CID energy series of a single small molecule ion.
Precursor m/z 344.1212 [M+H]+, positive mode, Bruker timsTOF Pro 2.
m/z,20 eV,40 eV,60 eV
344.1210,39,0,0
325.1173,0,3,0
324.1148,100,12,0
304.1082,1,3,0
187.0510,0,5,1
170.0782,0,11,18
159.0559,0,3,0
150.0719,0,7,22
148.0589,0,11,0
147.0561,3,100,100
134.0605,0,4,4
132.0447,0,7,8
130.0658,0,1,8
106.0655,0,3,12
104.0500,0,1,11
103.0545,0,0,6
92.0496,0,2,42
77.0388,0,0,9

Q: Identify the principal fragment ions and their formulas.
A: 324.1148 C18H15FN3O2+, 170.0782 C9H10F2N+, 150.0719 C9H9FN+, 106.0655 C7H8N+, 104.0500 C7H6N+, 92.0496 C6H6N+
Q: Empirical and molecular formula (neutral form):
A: C18H15F2N3O2
Q: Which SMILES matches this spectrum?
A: CC(F)(F)c1cccc(NC(=O)Cn2ncc(=O)c3ccccc32)c1
